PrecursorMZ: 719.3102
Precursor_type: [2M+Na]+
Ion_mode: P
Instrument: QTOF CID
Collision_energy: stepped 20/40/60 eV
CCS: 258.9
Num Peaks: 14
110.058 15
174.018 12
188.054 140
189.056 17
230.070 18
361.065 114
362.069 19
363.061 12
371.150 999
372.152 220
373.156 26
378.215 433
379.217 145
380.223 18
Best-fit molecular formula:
C17H21FN4O3
Proposed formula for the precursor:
C34H42F2N8NaO6+
SMILES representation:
CC(NC(=O)NC1CC(O)C1(C)C)c1nc(-c2cccc(F)c2)no1
